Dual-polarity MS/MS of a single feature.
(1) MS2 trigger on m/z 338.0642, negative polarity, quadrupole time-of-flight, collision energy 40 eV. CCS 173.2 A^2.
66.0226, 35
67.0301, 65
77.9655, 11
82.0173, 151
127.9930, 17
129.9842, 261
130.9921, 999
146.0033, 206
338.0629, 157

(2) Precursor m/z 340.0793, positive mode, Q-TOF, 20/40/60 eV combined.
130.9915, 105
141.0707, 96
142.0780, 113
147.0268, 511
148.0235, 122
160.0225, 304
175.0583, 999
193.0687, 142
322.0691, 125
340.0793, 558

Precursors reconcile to 339.0715 from 338.0642 as [M-H]-, 339.0720 from 340.0793 as [M+H]+.
1. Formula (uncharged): C14H17N3O3S2
2. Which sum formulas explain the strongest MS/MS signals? from the [M-H]- precursor, 146.0033 C3H4N3O2S-; 130.9921 C3H3N2O2S-; 129.9842 C3H2N2O2S-; 67.0301 C3H3N2-; 66.0226 C3H2N2-
3. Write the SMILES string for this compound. n1cc[nH]c1S(=O)(=O)N1CCC2(CC1)OCCc1ccsc12
